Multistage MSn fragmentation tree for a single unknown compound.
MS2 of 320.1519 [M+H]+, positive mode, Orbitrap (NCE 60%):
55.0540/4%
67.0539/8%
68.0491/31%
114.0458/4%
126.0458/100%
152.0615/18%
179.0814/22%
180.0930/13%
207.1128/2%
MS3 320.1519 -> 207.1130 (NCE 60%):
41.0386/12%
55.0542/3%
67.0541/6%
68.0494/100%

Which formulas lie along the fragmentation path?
C15H19FN5O2+ -(C4H4FN3)-> C11H15N2O2+
- Candidate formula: C15H18FN5O2
- What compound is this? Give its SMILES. O=C1CN(C2CCN(c3ncncc3F)CC2)C(=O)N1C1CC1
